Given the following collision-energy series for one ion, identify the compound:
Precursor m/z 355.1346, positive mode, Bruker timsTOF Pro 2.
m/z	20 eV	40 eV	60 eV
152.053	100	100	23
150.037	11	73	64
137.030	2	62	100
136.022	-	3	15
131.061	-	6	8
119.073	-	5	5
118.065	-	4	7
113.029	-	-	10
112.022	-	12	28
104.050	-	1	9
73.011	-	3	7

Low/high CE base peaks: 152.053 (C8H10NS+) / 137.030 (C7H7NS+).
1. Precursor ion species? [M+H]+
2. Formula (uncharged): C17H18N6OS
3. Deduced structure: c1(C)cnc(C(NC(=O)Cc2ccc(-n3cnnn3)cc2)C2CC2)s1
4. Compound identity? N-[cyclopropyl(5-methyl-1,3-thiazol-2-yl)methyl]-2-[4-(1H-1,2,3,4-tetrazol-1-yl)phenyl]acetamide
